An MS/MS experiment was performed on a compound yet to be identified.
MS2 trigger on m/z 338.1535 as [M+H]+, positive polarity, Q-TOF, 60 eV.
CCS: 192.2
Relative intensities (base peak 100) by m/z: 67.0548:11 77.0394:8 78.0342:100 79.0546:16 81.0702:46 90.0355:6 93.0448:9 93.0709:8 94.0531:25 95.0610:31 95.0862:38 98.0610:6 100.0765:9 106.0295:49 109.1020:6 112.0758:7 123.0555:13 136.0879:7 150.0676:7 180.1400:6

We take [M+H]+, so the intact neutral weighs 338.1535 - 1.0073 = 337.1462 Da.
formula_candidates=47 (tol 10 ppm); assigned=C16H23N3O3S; error=+0.6 ppm; rdbe=7
With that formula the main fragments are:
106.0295 C6H4NO+, loss of C10H20N2O2S
95.0862 C7H11+, loss of C9H13N3O3S
94.0531 C5H6N2+, loss of C11H18NO3S
81.0702 C6H9+, loss of C10H15N3O3S
78.0342 C5H4N+, loss of C11H20N2O3S
Pretty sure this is NS(=O)(=O)c1cc(C(=O)N2CCC(CC3CCCC3)C2)ccn1 - formula checks out as C16H23N3O3S.
